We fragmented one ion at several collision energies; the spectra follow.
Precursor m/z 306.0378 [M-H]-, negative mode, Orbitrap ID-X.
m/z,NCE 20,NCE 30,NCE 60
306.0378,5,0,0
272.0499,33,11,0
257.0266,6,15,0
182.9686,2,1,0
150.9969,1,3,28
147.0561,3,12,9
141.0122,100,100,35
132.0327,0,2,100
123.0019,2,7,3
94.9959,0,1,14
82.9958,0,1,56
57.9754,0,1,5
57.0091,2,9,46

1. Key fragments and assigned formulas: 141.0122 C5H5N2OS-; 94.9959 C5H3S-; 82.9958 C4H3S-; 57.0091 CHN2O-
2. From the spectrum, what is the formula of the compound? C13H13N3O2S2
3. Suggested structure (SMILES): COc1ccc(NC(=S)NNC(=O)c2cccs2)cc1
4. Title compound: 1-(4-methoxyphenyl)-3-(thiophene-2-carbonylamino)thiourea
